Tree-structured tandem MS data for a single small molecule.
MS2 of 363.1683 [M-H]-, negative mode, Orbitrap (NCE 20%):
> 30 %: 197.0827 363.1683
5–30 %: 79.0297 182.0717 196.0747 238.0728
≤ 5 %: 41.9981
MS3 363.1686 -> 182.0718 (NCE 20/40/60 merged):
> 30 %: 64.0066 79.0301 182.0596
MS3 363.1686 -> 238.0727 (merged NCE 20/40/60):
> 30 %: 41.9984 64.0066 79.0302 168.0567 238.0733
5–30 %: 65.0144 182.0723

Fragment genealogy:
C18H19N8O- -(C7H11N5O)-> C11H8N3-
C18H19N8O- -(C6H11N3)-> C12H8N5O-
1. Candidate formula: C18H20N8O
2. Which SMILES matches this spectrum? c1(-c2nn(C)c3n[nH]c(NC(=O)c4nnn(C(C)C)c4C)c23)ccccc1
